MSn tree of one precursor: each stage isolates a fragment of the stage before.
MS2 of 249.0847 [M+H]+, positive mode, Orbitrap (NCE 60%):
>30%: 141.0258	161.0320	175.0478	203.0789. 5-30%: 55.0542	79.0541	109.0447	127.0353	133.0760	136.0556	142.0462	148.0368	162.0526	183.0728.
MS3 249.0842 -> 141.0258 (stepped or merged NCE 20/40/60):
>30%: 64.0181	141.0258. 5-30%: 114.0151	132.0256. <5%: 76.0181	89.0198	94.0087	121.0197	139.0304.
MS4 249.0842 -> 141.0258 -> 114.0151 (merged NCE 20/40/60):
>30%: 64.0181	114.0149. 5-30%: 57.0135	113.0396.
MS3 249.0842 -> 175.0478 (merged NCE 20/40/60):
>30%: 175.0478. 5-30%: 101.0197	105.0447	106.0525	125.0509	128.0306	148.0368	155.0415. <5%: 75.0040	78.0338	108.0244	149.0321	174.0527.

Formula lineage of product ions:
C10H12F3N2O2+ -(C4H9FO2)-> C6H3F2N2+ -(CHN)-> C5H2F2N+
C10H12F3N2O2+ -(C3H6O2)-> C7H6F3N2+
Formula: C10H11F3N2O2
Smiles: O=C(O)Cn1nc(C(F)(F)F)c2c1CCCC2
